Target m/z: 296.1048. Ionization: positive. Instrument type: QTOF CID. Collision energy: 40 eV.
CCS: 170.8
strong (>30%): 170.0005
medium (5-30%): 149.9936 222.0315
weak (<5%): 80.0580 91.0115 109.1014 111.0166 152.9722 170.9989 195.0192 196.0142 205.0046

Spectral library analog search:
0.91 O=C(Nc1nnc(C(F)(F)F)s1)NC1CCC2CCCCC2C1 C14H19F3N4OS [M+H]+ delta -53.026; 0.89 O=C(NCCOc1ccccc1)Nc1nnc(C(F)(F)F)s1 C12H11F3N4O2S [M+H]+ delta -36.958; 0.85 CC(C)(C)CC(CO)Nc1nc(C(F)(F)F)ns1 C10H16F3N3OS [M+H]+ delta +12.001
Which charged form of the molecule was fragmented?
[M+H]+
Which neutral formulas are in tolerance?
C10H15F2N3O5 (-1.5 ppm), C11H16F3N3OS (+3.1 ppm), C11H19FNO5P (-3.3 ppm), C8H17N5O5S (+8.4 ppm), C11H14ClN7O (+9.1 ppm); 35 CHNOPSFCl formulas within 10 ppm
What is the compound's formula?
C11H16F3N3OS
Q: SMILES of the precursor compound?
CC(C)(C)OC1CC(Nc2nnc(C(F)(F)F)s2)C1
